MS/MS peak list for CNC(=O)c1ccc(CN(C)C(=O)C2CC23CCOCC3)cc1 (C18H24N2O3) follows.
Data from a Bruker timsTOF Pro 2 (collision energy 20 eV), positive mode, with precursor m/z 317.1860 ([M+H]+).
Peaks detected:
strong (>30%): 148.076 [C9H10NO+] 179.119 [C10H15N2O+] 286.145 [C17H20NO3+] 317.187 [C18H25N2O3+]
medium (5-30%): 93.070 [C7H9+] 120.082 [C8H10N+] 139.076 [C8H11O2+] 287.176 [C17H23N2O2+] 299.177 [C18H23N2O2+]
weak (<5%): 77.039 [C6H5+] 91.054 [C7H7+] 168.103 [C9H14NO2+]
CCS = 180.1
